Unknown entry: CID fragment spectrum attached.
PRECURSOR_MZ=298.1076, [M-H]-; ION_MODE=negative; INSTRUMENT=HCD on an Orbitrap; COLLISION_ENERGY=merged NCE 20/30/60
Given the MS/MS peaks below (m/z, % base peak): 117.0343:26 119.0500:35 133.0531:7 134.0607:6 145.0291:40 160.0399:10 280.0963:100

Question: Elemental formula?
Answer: C17H17NO4
Question: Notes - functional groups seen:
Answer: amide, phenol, alcohol, benzene ring
Question: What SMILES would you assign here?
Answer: O=C(C=Cc1ccc(O)cc1)NCC(O)c1ccc(O)cc1
Question: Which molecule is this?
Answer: N-trans-p-Coumaroyloctopamine
Question: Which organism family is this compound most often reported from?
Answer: Solanaceae
